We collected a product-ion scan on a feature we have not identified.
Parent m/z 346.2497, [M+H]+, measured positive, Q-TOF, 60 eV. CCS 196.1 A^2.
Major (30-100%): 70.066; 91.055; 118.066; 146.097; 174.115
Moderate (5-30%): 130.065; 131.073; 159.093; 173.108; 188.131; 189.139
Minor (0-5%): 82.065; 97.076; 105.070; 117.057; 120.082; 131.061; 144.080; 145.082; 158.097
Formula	C20H31N3O2
Groups	amide; methoxy; tertiary amine; aniline nitrogen; benzene ring; piperidine; piperazine
Smiles	COC1CCN(C(=O)CCN2CCN(c3cccc(C)c3)CC2)CC1
